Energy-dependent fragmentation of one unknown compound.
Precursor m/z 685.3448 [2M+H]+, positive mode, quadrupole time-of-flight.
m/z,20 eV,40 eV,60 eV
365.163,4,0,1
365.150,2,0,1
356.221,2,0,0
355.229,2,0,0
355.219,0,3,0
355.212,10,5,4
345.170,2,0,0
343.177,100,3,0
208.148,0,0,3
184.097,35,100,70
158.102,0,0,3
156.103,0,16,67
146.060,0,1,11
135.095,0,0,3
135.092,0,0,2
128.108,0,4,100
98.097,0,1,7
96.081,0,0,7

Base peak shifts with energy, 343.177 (C18H23N4O3+) first, then 128.108 (C7H14NO+) at the top of the ramp.
What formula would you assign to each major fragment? 343.177 C18H23N4O3+; 184.097 C9H14NO3+; 156.103 C8H14NO2+; 128.108 C7H14NO+. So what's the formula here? C18H22N4O3. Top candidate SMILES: COC1CCCCN(CC(=O)Nc2c[nH]nc2-c2ccccc2)C1=O.
